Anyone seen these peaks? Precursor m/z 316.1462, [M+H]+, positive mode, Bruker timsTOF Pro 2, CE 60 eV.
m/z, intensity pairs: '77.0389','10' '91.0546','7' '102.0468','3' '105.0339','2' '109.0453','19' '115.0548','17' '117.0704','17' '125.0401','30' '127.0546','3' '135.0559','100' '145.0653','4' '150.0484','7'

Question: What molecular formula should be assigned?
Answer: C17H18FN3O2
Question: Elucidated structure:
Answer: C1CCC(NC(=O)c2cc3n(n2)CCC3)c2cccc(F)c2O1
Question: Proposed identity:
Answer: N-(9-fluoro-2,3,4,5-tetrahydro-1-benzoxepin-5-yl)-4H,5H,6H-pyrrolo[1,2-b]pyrazole-2-carboxamide
